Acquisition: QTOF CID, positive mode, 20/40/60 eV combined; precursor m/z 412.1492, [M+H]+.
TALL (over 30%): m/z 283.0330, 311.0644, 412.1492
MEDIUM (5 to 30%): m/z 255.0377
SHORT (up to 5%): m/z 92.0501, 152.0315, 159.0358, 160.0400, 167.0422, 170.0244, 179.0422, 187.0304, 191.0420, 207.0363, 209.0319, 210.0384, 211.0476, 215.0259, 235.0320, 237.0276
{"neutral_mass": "411.1406", "formula": "C19H20F3N3O4", "fragments": "311.0644 C14H10F3N2O3+, 283.0330 C12H6F3N2O3+, 255.0377 C11H6F3N2O2+", "smiles": "CCOC(=O)c1cnn(-c2ccc(C(=O)NCC3CCOC3)cc2)c1C(F)(F)F"}
